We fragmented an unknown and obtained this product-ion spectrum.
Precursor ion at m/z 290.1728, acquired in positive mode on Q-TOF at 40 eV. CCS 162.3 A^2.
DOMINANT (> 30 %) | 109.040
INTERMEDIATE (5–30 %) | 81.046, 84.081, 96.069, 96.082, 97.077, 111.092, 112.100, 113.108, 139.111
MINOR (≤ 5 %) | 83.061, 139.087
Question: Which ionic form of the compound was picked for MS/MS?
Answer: [M+H]+
Question: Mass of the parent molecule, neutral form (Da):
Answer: 289.1651
Question: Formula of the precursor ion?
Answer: C13H20N7O+
Question: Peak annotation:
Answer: 113.108 C6H13N2+, 112.100 C6H12N2+, 111.092 C6H11N2+, 109.040 C5H5N2O+, 97.077 C5H9N2+, 96.069 C5H8N2+, 84.081 C5H10N+, 81.046 C4H5N2+
Question: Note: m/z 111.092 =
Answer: C6H11N2+
Question: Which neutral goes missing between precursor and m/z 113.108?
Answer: C7H7N5O
Question: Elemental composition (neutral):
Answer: C13H19N7O
Question: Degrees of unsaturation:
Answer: 8
Question: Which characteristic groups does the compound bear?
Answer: amide; tertiary amine; pyrrolidine; imidazole
Question: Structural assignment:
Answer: CN(C)C1CN(C(=O)Cc2ncc[nH]2)CC1n1ccnn1
